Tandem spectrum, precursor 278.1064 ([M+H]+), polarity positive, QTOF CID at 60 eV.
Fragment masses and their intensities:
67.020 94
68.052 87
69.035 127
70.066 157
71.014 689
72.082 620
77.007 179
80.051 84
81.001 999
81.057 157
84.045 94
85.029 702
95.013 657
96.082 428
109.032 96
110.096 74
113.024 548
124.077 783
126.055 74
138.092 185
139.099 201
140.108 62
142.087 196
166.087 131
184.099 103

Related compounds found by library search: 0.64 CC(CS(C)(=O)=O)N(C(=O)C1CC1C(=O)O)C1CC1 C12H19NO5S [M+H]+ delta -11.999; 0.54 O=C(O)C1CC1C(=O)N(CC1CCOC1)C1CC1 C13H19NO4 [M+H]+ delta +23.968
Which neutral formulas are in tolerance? C10H17FN3O3P (-0.1 ppm), C11H19NO5S (+2.6 ppm), C7H18F2N3O4P (-4.2 ppm); 26 CHNOPSFCl formulas within 10 ppm
Give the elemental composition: C11H19NO5S
Identify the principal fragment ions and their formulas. 124.077 C7H10NO+, 85.029 C4H5O2+, 81.001 CH5O2S+
Does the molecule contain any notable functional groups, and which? carboxylic acid; amide; sulfone
SMILES: CCS(=O)(=O)CC(C)N(C)C(=O)C1CC1C(=O)O
